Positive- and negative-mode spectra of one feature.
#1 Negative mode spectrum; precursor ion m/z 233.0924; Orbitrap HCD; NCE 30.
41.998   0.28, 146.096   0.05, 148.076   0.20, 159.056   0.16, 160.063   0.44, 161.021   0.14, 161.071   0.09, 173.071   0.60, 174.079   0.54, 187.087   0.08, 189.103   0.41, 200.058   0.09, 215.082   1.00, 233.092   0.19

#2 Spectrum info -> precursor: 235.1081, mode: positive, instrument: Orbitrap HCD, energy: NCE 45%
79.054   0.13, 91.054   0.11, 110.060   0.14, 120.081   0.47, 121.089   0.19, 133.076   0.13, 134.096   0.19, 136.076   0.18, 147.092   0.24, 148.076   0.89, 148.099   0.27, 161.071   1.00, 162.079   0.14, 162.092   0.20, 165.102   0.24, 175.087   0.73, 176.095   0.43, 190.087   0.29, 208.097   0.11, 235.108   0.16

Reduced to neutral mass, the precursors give 234.0997 from 233.0924 as [M-H]-, 234.1008 from 235.1081 as [M+H]+.
What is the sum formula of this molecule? C12H14N2O3
Peak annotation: from the [M-H]- precursor, 215.082 C12H11N2O2-; 189.103 C11H13N2O-; 174.079 C10H10N2O-; 173.071 C10H9N2O-; 160.063 C9H8N2O-
Assigned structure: Cc1nc2onc(C)c2c(C)c1CCC(=O)O
